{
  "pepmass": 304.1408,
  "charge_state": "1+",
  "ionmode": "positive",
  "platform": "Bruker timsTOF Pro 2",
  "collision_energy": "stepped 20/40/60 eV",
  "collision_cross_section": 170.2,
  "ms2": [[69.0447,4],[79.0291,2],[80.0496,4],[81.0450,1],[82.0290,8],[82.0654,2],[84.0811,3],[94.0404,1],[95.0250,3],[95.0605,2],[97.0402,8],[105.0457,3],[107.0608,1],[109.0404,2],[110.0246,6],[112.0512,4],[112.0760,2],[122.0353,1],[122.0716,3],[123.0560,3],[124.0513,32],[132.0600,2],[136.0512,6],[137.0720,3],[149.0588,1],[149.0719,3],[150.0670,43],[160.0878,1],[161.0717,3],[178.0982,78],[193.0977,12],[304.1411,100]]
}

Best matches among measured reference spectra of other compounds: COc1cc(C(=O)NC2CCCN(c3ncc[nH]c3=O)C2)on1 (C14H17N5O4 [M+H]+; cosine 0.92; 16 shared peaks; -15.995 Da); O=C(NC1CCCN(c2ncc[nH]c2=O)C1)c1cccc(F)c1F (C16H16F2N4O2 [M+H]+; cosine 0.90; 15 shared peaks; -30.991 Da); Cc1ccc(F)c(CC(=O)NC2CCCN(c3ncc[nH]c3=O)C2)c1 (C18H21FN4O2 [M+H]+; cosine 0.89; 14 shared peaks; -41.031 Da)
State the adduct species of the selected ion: [M+H]+
Determine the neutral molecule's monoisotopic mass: 303.1331
Formulas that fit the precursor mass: C14H17N5O3 (+1.3 ppm), C12H19F2N5S (+2.0 ppm), C12H14FN9 (-6.9 ppm), C9H23FN3O5P (-8.0 ppm), C11H21N5O3S (-9.9 ppm); 29 CHNOPSFCl formulas within 10 ppm
Molecular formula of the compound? C14H17N5O3
Proposed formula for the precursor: C14H18N5O3+
Annotate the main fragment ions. 178.0982 C9H12N3O+; 150.0670 C7H8N3O+; 124.0513 C5H6N3O+
Which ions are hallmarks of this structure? 84.0811 = tetrahydropyridinium (piperidine type)
Which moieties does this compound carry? amide; piperidine
Suggested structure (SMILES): Cc1cc(C(=O)NC2CCCN(c3ncc[nH]c3=O)C2)on1
